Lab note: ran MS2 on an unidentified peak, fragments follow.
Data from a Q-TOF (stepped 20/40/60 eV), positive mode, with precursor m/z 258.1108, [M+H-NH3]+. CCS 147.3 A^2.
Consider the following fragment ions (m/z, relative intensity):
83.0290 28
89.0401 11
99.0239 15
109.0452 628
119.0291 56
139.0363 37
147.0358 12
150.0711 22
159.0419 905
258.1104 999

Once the [M+H-NH3]+ adduct is accounted for, M = 258.1108 + 16.0193 = 274.1301 Da.
A 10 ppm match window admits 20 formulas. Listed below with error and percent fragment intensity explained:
C9H19N6O2P -2.3 ppm, 56%
C13H17F3N2O +2.8 ppm, 99%
C11H14N8O +3.7 ppm, 56%
C10H18N4O5 +8.6 ppm, 56%
Result: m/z 109.0452 explained (C7H6F+, C13H17F3N2O); not explained (C11H14N8O).
C13H17F3N2O (+2.8 ppm, RDBE 5) gives the best fit to the product ions.
Fragment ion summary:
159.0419 C8H6F3+, loss of C5H9NO
119.0291 C8H4F+, loss of C5H11F2NO
109.0452 C7H6F+, loss of C6H9F2NO
These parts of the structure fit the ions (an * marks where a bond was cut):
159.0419 *Cc1ccccc1C(F)(F)F
The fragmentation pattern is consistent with CN(Cc1ccccc1C(F)(F)F)C(=O)CCCN, formula C13H17F3N2O.
